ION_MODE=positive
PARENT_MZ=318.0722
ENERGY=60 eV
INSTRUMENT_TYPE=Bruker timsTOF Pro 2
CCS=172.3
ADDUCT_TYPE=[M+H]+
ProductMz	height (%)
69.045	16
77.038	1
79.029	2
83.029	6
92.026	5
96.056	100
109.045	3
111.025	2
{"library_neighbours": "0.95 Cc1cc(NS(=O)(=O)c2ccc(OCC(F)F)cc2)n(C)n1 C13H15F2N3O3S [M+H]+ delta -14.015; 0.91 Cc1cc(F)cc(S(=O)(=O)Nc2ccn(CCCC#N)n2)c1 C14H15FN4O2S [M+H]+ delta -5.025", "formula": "C12H13F2N3O3S", "smiles": "Cn1nccc1NS(=O)(=O)c1ccc(OCC(F)F)cc1"}
